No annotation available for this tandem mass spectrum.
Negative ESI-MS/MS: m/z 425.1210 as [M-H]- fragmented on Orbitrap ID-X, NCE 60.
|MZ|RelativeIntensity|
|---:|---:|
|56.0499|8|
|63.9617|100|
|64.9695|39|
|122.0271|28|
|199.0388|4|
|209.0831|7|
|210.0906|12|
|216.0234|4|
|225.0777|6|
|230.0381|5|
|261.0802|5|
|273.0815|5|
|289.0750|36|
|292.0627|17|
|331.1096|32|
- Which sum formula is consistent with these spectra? C19H26N2O5S2
- Structure, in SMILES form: COc1ccc(-c2ccc(S(=O)(=O)NC(C)C)cc2)c(S(=O)(=O)NC(C)C)c1
